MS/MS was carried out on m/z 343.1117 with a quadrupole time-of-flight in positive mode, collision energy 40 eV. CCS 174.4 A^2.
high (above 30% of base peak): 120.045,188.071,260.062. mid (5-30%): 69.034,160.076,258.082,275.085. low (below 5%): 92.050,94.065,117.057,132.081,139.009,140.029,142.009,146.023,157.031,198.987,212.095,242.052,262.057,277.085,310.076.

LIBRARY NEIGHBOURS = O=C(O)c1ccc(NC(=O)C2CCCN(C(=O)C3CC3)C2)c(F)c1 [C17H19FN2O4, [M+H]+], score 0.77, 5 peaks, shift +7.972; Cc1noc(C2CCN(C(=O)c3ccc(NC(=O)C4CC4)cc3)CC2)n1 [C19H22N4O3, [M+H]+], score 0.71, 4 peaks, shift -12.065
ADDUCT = [M+H]+
FORMULA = C18H18N2O3S
SMILES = CS(=O)c1ccc(NC(=O)c2cccc(NC(=O)C3CC3)c2)cc1
